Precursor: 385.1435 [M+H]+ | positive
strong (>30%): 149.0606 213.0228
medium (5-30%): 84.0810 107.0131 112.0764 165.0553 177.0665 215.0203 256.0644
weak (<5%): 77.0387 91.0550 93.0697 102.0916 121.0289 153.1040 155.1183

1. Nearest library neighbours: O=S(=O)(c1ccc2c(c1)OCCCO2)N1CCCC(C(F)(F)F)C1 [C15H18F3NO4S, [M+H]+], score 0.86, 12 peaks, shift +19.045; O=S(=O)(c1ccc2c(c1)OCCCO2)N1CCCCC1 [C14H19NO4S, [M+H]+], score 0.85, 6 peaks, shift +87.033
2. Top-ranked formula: C17H24N2O6S
3. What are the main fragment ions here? 213.0228 C9H9O4S+, 149.0606 C9H9O2+, 112.0764 C6H10NO+, 107.0131 C6H3O2+, 84.0810 C5H10N+
4. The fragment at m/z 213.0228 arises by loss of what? C8H16N2O2
5. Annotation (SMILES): CN(CC(=O)N1CCCC1CO)S(=O)(=O)c1ccc2c(c1)OCCCO2
6. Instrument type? Bruker timsTOF Pro 2
7. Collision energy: 40 eV
8. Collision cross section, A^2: 190.5
